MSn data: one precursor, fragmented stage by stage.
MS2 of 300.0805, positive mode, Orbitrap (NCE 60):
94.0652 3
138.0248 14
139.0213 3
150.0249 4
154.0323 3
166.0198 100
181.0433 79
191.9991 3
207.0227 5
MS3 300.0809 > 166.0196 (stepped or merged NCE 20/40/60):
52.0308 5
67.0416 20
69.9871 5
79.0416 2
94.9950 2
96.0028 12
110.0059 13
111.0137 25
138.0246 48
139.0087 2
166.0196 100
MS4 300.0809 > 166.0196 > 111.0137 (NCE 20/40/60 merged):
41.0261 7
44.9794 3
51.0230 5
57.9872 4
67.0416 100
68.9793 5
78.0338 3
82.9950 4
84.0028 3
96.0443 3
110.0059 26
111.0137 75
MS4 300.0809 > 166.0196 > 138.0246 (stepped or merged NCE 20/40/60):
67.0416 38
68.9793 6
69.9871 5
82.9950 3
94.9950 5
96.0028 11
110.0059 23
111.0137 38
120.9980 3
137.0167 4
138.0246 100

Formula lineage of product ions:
C15H14N3O2S+ -(C8H8NO)-> C7H6N2OS+ -(C2HNO)-> C5H5NS+
C15H14N3O2S+ -(C8H8NO)-> C7H6N2OS+ -(CO)-> C6H6N2S+
Adduct	[M+H]+
Formula	C15H13N3O2S
Class	Benzene and substituted derivatives / N-phenylureas
Name	Frentizole
Smiles	COc1ccc2nc(NC(=O)Nc3ccccc3)sc2c1
